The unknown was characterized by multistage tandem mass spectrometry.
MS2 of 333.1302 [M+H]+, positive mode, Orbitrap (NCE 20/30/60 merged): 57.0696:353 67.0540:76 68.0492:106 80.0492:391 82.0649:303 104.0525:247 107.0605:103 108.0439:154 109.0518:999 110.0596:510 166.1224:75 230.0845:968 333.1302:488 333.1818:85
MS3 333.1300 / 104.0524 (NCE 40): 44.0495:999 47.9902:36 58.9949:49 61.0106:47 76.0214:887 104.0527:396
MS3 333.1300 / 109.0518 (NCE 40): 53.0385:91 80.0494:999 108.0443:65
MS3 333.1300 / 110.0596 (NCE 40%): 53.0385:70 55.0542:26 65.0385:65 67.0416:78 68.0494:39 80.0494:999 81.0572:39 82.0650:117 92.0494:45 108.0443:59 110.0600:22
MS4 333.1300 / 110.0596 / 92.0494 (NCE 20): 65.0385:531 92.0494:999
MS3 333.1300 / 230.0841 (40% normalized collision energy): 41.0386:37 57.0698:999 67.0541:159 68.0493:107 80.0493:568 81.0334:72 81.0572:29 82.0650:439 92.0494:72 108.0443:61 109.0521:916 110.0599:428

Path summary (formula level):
C14H25N2O3S2+, minus C10H15NO3S gives C4H10NS+
C14H25N2O3S2+, minus C8H18NO2S2 gives C6H7NO+
C14H25N2O3S2+, minus C8H17NO2S2 gives C6H8NO+, minus H2O gives C6H6N+
C14H25N2O3S2+, minus C4H9NS gives C10H16NO3S+
{"formula": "C14H24N2O3S2", "smiles": "C1CN(C(CNS(=O)(=O)CC(C)C)c2ccoc2)CCS1"}
